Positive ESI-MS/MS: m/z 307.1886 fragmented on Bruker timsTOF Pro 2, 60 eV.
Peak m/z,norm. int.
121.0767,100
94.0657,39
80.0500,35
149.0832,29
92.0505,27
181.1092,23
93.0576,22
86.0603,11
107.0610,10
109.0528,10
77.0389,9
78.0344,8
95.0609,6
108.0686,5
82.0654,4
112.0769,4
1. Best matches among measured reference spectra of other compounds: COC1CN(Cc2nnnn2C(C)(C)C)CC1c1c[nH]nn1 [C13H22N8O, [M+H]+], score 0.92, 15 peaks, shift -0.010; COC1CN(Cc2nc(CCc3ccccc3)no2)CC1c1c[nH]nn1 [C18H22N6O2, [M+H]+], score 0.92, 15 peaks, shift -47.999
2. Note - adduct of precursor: [M+H]+
3. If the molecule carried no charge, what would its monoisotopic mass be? 306.1804
4. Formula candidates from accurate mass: C14H22N6O2 (+2.9 ppm), C16H28F2OS (-5.1 ppm), C9H23ClN10 (+5.7 ppm), C9H20F2N10 (-8.9 ppm), C11H23F5N4 (-9.7 ppm); 19 CHNOPSFCl formulas within 10 ppm
5. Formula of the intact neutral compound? C14H22N6O2
6. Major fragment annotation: 181.1092 C8H13N4O+, 149.0832 C7H9N4+, 121.0767 C7H9N2+, 94.0657 C6H8N+, 93.0576 C6H7N+, 92.0505 C6H6N+, 86.0603 C4H8NO+, 80.0500 C5H6N+
7. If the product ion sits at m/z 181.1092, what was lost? C6H10N2O
8. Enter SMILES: COC1CN(Cc2nc(C(C)(C)C)no2)CC1c1c[nH]nn1
9. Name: 3-tert-butyl-5-{[(3S,4S)-3-methoxy-4-(1H-1,2,3-triazol-4-yl)pyrrolidin-1-yl]methyl}-1,2,4-oxadiazole
